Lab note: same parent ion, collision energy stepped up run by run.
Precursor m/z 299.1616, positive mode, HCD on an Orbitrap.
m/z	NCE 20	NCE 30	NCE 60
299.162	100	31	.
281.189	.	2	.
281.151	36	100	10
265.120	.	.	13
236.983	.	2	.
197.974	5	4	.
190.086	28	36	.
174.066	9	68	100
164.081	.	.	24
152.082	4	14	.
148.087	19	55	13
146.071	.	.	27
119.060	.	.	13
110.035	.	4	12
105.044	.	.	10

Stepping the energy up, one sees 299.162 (C15H19N6O+) lose its lead to 174.066 (C9H8N3O+).
adduct: [M+H]+
fragments: 281.151 C15H17N6+, 265.120 C14H13N6+, 174.066 C9H8N3O+, 152.082 C7H10N3O+, 148.087 C8H10N3+, 146.071 C8H8N3+, 110.035 C4H4N3O+, 105.044 C6H5N2+
formula: C15H18N6O
smiles: Cc1nn(C)c2ncc(C(=O)Nc3cc(C(C)C)[nH]n3)cc12
